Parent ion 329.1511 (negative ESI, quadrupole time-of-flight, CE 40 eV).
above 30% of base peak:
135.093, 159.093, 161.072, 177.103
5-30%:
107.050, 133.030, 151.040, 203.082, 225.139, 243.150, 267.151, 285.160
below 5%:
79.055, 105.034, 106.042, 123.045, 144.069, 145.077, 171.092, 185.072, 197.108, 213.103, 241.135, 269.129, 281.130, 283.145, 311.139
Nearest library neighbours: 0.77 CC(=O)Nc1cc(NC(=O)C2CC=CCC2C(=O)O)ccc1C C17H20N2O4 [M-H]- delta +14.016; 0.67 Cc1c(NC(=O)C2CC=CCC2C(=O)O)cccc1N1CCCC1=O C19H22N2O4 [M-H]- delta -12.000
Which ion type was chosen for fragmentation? [M-H]-
What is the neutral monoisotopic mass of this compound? 330.1580
What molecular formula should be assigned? C18H22N2O4
Q: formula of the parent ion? C18H21N2O4-
Major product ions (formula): 203.082 C11H11N2O2-, 177.103 C10H13N2O-, 161.072 C9H9N2O-, 159.093 C10H11N2-, 135.093 C8H11N2-
Molecular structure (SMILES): CC(=O)Nc1c(C)ccc(NC(=O)C2CC=CCC2C(=O)O)c1C
